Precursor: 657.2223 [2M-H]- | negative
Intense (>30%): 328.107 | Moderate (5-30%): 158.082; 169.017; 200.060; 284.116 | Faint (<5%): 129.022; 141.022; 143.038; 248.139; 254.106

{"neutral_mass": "329.1142", "formula": "C14H20ClN3O4", "groups": "carboxylic acid, amide, pyrazole, aryl chloride", "name": "2-[2-(4-chloro-3,5-dimethyl-1H-pyrazol-1-yl)-N-(oxan-4-yl)acetamido]acetic acid", "smiles": "Cc1nn(CC(=O)N(CC(=O)O)C2CCOCC2)c(C)c1Cl", "instrument": "Bruker timsTOF Pro 2", "collision_energy": "stepped 20/40/60 eV", "ccs": "261.5"}
